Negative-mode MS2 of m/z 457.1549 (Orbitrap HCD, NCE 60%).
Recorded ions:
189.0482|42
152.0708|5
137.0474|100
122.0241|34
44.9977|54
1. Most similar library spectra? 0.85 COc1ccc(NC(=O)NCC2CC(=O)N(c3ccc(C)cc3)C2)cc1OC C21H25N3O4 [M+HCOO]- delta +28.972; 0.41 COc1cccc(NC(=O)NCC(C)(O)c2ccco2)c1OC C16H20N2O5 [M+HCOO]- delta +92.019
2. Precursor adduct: [M+HCOO]-
3. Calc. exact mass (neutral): 412.1569
4. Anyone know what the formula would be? C21H24N4O3S
5. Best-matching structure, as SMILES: COc1cccc(NC(=O)NCCn2nc(-c3ccsc3)cc2C2CC2)c1OC
